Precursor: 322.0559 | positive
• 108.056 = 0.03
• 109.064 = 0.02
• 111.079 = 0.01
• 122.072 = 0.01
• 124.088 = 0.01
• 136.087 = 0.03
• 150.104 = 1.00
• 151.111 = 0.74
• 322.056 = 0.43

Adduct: [M+H]+
Formula: C14H16BrN3O
Fragments: 150.104 C8H12N3+; 136.087 C7H10N3+
Smiles: CC(Oc1cccc(Br)c1)c1nnc2n1CCCC2
Instrument: Bruker timsTOF Pro 2
Collision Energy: stepped 20/40/60 eV
Ccs: 167.5
